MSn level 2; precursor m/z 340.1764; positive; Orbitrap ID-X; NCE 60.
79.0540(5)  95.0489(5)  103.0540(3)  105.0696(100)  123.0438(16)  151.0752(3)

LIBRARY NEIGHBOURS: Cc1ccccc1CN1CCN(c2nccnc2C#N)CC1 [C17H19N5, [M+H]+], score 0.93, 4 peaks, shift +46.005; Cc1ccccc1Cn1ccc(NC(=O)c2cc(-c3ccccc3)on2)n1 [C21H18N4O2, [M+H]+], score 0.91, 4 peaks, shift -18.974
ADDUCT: [M+H]+
FORMULA: C18H21N5O2
FRAGMENTS: 105.0696 C8H9+; 79.0540 C6H7+
SMILES: c1(CNc2nn[nH]n2)cccc(OCC)c1OCc1ccc(C)cc1
NAME: N-{3-ethoxy-2-[(4-methylbenzyl)oxy]benzyl}-2H-tetrazol-5-amine
